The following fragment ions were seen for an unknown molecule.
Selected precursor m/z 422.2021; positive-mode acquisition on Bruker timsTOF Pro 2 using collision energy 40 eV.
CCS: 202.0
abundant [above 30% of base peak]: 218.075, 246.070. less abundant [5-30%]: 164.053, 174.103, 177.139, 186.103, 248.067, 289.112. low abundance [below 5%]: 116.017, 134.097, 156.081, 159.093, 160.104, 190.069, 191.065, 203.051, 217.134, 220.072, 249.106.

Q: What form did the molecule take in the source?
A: [M+H]+
Q: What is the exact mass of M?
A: 421.1936
Q: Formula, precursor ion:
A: C23H28N5OS+
Q: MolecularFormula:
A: C23H27N5OS
Q: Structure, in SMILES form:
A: Cc1ccc(-n2cnnc2SCC(=O)N2CCN(C)CC2c2ccccc2)cc1C
